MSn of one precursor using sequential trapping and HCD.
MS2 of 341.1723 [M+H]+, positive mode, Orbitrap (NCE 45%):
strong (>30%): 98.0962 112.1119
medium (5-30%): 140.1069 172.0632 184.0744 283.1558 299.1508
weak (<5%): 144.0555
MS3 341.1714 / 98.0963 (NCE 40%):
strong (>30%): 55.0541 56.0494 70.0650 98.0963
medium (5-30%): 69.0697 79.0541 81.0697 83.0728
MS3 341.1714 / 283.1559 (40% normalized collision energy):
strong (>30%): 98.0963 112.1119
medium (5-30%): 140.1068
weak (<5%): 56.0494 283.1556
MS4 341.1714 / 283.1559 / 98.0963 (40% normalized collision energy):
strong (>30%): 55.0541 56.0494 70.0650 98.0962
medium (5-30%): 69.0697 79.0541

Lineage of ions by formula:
C17H21N6O2+, minus C11H9N5O2 gives C6H12N+
C17H21N6O2+, minus CH2N2O gives C16H19N4O+, minus C10H7N3O gives C6H12N+
- Composition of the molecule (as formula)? C17H20N6O2
- Compound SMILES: CC1CCCN(C(=O)Cn2c(-c3nonc3N)nc3ccccc32)C1
